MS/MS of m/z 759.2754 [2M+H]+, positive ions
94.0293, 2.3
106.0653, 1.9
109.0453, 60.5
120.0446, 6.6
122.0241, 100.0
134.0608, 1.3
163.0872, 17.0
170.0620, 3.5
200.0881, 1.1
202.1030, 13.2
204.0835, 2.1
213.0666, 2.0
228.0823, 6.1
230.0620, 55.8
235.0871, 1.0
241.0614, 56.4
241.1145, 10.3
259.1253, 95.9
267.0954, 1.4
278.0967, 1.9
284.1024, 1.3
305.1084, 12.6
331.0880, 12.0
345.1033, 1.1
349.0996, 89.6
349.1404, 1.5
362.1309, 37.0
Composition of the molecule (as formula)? C21H18FN3O3
Identify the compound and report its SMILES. CNC(=O)c1cccc(NC(=O)c2cccnc2OCc2ccccc2F)c1
Which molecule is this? 2-[(2-fluorophenyl)methoxy]-N-[3-(methylcarbamoyl)phenyl]pyridine-3-carboxamide
Which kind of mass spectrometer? Bruker timsTOF Pro 2
Energy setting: 60 eV
Collision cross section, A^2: 257.2
